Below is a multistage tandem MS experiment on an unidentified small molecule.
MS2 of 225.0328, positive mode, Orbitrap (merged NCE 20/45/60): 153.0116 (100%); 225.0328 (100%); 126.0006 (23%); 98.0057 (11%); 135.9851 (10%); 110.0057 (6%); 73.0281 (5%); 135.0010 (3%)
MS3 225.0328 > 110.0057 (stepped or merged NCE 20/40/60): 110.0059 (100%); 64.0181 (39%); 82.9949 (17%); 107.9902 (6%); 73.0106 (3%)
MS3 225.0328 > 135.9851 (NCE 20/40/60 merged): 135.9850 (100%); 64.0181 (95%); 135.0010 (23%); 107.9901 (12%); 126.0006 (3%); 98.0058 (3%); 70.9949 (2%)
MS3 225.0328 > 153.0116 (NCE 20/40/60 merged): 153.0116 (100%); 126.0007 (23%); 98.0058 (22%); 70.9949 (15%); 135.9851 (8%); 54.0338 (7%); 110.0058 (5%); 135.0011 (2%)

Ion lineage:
C9H9N2O3S+ -(C3H7NO2)-> C6H2NOS+
C9H9N2O3S+ -(C3H4O2)-> C6H5N2OS+
ADDUCT: [M+H]+
FORMULA: C9H8N2O3S
SMILES: OC(=O)CCn1cnc2ccsc2c1=O
